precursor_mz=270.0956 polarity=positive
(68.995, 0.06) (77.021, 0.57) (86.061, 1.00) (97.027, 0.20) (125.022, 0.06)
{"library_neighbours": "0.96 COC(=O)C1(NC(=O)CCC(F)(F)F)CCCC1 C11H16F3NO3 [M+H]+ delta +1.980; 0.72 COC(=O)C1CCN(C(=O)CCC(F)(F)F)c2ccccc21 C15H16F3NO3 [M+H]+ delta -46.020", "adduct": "[M+H]+", "candidate_formulas": "C10H14F3NO4 (+3.1 ppm), C6H13F2N7OS (+4.8 ppm), C10H18Cl2FN3 (+8.0 ppm); 20 CHNOPSFCl formulas within 10 ppm", "formula": "C10H14F3NO4", "precursor_ion": "C10H15F3NO4+", "fragments": "125.022 C4H4F3O+, 97.027 C3H4F3+, 86.061 C4H8NO+, 77.021 C3H3F2+, 68.995 CF3+", "smiles": "O=C(O)CC1COCCN1C(=O)CCC(F)(F)F", "instrument": "Bruker timsTOF Pro 2", "collision_energy": "60 eV", "ccs": "148.9"}
